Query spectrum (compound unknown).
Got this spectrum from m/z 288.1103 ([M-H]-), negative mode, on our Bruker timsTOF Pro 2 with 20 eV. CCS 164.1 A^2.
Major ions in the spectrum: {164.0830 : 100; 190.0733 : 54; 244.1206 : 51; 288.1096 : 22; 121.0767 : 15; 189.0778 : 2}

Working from [M-H]-: M = 288.1103 + 1.0073 = 289.1176 Da.
Only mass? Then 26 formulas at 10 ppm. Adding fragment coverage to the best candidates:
C13H15N5O3 +0.3 ppm, 100%
C13H23NO2S2 +1.9 ppm, 93%
C12H19NO7 +4.9 ppm, 93%
C11H20N3O4P -5.4 ppm, 100%
C12H20ClN3O3 -6.0 ppm, 100%
Fragment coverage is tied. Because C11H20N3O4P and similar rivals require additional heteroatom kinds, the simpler C13H15N5O3 is chosen (+0.3 ppm; RDBE 9).
Peak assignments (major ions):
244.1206 C12H14N5O-, loss of carbon dioxide (CO2)
190.0733 C8H8N5O-, loss of C5H6O2
164.0830 C8H10N3O-, loss of C5H4N2O2
121.0767 C7H9N2-, loss of C6H5N3O3
Substructure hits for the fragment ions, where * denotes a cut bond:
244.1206 *Cn1ccc(NC(=O)c2cnn(CC3CC3)c2)n1
164.0830 *NC(=O)c1cnn(CC2CC2)c1
121.0767 *c1cnn(CC2CC2)c1
With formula C13H15N5O3, the structure that explains the spectrum is O=C(O)Cn1ccc(NC(=O)c2cnn(CC3CC3)c2)n1.
